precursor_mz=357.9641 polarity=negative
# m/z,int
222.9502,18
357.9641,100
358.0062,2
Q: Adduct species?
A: [M-H]-
Q: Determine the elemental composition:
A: C15H10BrN3OS
Q: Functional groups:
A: amide, benzene ring, aryl bromide
Q: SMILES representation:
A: O=C(Nc1nc(-c2ccccc2)ns1)c1cccc(Br)c1
Q: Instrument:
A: Orbitrap ID-X
Q: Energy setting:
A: 20% (normalized)
